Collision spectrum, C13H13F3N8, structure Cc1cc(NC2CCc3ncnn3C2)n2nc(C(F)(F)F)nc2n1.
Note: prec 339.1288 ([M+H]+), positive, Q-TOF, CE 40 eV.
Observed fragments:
m/z 120.0560:66, 122.0718:1000, 177.0390:204, 187.0985:161, 198.0592:71, 218.0653:480, 256.0806:49, 339.1275:45
